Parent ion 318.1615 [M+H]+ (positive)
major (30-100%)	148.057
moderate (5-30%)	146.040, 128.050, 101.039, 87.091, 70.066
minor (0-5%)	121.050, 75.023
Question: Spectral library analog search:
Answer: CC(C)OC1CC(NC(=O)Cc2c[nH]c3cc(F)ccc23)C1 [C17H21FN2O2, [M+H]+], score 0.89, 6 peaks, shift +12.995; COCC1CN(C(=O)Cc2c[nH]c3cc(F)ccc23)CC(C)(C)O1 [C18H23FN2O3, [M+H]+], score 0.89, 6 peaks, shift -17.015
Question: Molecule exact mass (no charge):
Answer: 317.1540
Question: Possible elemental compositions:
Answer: C17H20FN3O2 (+0.8 ppm), C14H21F2N3O3 (-2.8 ppm), C9H25ClFN7S (-7.1 ppm), C14H24FN3O2S (-9.8 ppm); 30 CHNOPSFCl formulas within 10 ppm
Question: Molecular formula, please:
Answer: C17H20FN3O2
Question: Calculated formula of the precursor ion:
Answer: C17H21FN3O2+
Question: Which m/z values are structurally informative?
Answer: 70.066 = pyrrolinium (proline/pyrrolidine immonium)
Question: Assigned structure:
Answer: C1CN(C(=O)CC)CC1NC(=O)Cc1c[nH]c2ccc(F)cc12
Question: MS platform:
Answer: Bruker timsTOF Pro 2
Question: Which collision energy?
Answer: 60 eV
Question: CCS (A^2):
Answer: 169.6
